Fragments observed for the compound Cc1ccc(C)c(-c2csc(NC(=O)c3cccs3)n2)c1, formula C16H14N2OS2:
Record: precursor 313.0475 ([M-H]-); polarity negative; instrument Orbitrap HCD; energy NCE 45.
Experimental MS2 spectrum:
82.9955 100
150.9963 34
161.0422 37
313.0461 15
